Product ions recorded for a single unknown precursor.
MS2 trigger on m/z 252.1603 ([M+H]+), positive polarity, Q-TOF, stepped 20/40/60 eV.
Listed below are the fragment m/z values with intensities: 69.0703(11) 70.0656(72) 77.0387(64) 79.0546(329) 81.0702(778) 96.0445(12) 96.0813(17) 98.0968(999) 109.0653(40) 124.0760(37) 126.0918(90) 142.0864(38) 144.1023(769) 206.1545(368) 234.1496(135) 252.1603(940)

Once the [M+H]+ adduct is accounted for, M = 252.1603 - 1.0073 = 251.1530 Da.
Mass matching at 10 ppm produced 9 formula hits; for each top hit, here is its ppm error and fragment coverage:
C14H21NO3 +3.5 ppm, 100%
C12H18FN5 -6.4 ppm, 60%
C8H22N5O2P +7.6 ppm, 74%
C7H18FN7O2 +9.6 ppm, 74%
C14H21NO3 (+3.5 ppm, RDBE 5) gives the best fit to the product ions.
Peak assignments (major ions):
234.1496 C14H20NO2+, loss of water (H2O)
206.1545 C13H20NO+, loss of formic acid (or H2O + CO) (CH2O2)
144.1023 C7H14NO2+, loss of C7H8O
126.0918 C7H12NO+, loss of C7H10O2
98.0968 C6H12N+, loss of C8H10O3
81.0702 C6H9+, loss of C8H13NO3
79.0546 C6H7+, loss of C8H15NO3
77.0387 C6H5+, loss of C8H17NO3
70.0656 C4H8N+, loss of C10H14O3
Record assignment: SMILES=CC1(C(=O)O)CCCN(C(=O)C2CC=CCC2)C1; formula=C14H21NO3
